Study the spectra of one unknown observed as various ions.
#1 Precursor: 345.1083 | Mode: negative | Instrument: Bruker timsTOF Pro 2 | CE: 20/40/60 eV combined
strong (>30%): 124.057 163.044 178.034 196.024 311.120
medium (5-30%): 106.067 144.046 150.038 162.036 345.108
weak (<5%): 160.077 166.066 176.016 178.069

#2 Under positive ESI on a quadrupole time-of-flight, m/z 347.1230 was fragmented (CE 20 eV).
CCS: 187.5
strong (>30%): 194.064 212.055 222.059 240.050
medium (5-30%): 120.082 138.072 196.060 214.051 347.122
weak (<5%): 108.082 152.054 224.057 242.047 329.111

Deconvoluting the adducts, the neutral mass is 346.1156 from 345.1083 as [M-H]-, 346.1157 from 347.1230 as [M+H]+.
Neutral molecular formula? C18H19FN2O2S. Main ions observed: from the [M+H]+ precursor, 240.050 C11H11FNO2S+, 222.059 C11H12NO2S+, 212.055 C10H11FNOS+, 196.060 C10H11FNS+, 138.072 C8H9FN+. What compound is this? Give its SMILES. Cc1ccc(NC(=O)CSCC(=O)Nc2cc(F)ccc2C)cc1.
